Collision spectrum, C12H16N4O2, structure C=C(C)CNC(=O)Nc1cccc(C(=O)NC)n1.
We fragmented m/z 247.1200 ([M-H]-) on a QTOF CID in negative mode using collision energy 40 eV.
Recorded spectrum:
M/Z:
91.0295; 93.0463; 150.0665
norm. int.:
8; 100; 18
ann:
C5H3N2-; C5H5N2-; C7H8N3O-
